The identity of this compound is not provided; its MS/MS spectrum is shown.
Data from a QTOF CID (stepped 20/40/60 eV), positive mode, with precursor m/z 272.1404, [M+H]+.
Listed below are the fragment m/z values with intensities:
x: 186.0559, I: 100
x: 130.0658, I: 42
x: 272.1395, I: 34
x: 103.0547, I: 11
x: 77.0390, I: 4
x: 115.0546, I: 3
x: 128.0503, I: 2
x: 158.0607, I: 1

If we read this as [M+H]+, the neutral should be 272.1404 - 1.0073 = 271.1331 Da.
Mass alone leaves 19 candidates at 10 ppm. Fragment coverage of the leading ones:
C8H17N9S +1.3 ppm, 9%
C7H19ClFN7O +2.8 ppm, 69%
C15H17N3O2 +3.9 ppm, 100%
C10H15F2N7 -9.5 ppm, 37%
C8H14FN9O +9.5 ppm, 39%
Chosen: C15H17N3O2. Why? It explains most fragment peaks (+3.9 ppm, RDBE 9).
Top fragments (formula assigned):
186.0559 C11H8NO2+, loss of C4H10N2
130.0658 C9H8N+, loss of C6H10N2O2
77.0390 C6H5+, loss of C9H13N3O2; phenyl
Final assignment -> 4-methyl-3-(piperazine-1-carbonyl)quinolin-2-ol, C15H17N3O2, Cc1c(C(=O)N2CCNCC2)c(O)nc2ccccc12
